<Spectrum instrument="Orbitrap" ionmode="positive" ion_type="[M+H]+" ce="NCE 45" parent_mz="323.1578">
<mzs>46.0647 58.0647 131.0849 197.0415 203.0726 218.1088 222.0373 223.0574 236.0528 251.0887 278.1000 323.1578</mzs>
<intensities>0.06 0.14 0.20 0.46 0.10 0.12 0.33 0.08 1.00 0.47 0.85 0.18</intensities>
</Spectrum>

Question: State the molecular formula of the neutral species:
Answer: C20H22N2S
Question: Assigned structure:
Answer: CN(C)CCCC1c2ccccc2Sc2ccccc2C1C#N
